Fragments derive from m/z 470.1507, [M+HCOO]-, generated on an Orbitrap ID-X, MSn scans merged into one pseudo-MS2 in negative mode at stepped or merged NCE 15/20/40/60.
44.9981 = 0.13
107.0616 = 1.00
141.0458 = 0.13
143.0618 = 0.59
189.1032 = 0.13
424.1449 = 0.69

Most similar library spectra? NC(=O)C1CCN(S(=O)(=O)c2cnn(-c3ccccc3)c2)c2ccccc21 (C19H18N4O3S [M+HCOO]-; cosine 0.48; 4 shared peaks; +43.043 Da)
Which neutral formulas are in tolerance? C21H23N5O3S (+0.8 ppm), C16H18F3N9O2 (-2.5 ppm), C23H24ClN3O3 (+4.4 ppm); 87 CHNOPSFCl formulas within 5 ppm
Give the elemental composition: C21H23N5O3S
Composition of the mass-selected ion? C22H24N5O5S-
Fragment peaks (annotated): 424.1449 C21H22N5O3S-; 189.1032 C11H13N2O-; 143.0618 C9H7N2-; 141.0458 C9H5N2-; 107.0616 C6H7N2-
What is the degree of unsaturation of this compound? 13
Structure, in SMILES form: c1ccc(-n2cc(S(=O)(=O)N3CCCC(C(=O)Nc4ccc(C)cn4)C3)cn2)cc1
